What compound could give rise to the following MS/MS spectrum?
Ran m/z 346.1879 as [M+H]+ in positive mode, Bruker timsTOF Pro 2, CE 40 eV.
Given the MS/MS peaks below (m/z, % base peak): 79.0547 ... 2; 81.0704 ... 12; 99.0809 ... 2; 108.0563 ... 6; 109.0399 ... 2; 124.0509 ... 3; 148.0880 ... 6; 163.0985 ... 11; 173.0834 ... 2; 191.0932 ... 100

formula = C17H23N5O3
groups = amide; imidazole
smiles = CCC1CCC(C(=O)N2CC(C)(c3nnc(-c4cn(C)cn4)o3)C2)O1
